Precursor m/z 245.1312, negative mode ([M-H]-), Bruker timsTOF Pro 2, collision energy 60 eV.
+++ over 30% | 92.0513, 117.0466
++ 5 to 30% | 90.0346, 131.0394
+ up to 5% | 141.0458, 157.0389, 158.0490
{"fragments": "141.0458 C9H5N2-, 131.0394 C8H5NO-, 117.0466 C7H5N2-, 92.0513 C6H6N-, 90.0346 C6H4N-", "formula": "C14H18N2O2", "rdbe": "7", "groups": "amide; benzene ring", "smiles": "NC(=O)c1ccccc1NC(=O)CC1CCCC1"}
